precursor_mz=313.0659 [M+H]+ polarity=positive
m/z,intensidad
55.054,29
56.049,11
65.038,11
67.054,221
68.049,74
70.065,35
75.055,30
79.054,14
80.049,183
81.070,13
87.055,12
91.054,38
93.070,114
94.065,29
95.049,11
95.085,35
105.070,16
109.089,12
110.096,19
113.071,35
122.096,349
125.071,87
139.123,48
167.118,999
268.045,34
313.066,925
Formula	C12H17BrN4O
Fragments	167.118 C9H15N2O+, 139.123 C8H15N2+, 125.071 C6H9N2O+, 122.096 C8H12N+, 93.070 C7H9+, 80.049 C5H6N+, 68.049 C4H6N+, 67.054 C5H7+
Groups	amide, tertiary amine, piperidine, pyrrolidine, pyrazole, aryl bromide
Smiles	NC(=O)CN1C2CCC1CC(n1cc(Br)cn1)C2
Instrument	Orbitrap ID-X
Collision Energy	merged NCE 20/45/60
